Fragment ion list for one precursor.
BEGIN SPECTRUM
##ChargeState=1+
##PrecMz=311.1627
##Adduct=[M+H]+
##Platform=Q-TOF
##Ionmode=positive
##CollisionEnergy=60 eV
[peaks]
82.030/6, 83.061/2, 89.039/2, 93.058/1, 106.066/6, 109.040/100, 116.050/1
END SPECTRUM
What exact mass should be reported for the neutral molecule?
310.1542
Give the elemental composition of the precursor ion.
C16H19N6O+
Peak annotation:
109.040 C5H5N2O+; 106.066 C7H8N+
Fragment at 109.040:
C5H5N2O+
Which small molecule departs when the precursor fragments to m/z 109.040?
C11H14N4
Which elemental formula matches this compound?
C16H18N6O
rdbe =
11
functional_groups:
amide, benzene ring, pyrazole
Give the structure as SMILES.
O=C(Nc1cccc(-c2cn[nH]n2)c1)c1cn(C(C)C)nc1C
